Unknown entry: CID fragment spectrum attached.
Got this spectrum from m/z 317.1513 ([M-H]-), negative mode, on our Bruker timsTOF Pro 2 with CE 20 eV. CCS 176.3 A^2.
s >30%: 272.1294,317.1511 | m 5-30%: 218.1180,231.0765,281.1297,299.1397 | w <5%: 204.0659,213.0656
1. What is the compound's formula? C17H22N2O4
2. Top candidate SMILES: NC(=O)C1(O)CCN(C(=O)c2cccc(OC3CCCC3)c2)C1
